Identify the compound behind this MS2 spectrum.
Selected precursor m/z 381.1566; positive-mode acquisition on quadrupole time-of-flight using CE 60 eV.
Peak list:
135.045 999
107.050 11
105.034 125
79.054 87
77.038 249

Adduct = [M+H]+
Neutral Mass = 380.1485
Fragments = 135.045 C8H7O2+; 105.034 C7H5O+; 77.038 C6H5+
Formula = C20H20N4O4
Rdbe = 13
Name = N-[(1,3-dioxaindan-5-yl)methyl]-N-ethyl-3-[3-(pyridin-2-yl)-1,2,4-oxadiazol-5-yl]propanamide
Smiles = CCN(Cc1ccc2c(c1)OCO2)C(=O)CCc1nc(-c2ccccn2)no1
